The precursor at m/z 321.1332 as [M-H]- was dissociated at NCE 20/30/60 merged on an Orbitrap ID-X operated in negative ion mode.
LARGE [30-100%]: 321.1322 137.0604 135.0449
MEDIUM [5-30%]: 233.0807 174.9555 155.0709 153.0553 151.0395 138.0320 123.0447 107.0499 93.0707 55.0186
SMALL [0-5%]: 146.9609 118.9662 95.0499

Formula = C17H22O6
Smiles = COC1(C)C(O)C(=O)C(C)=C(Oc2cc(C)cc(O)c2C)C1O
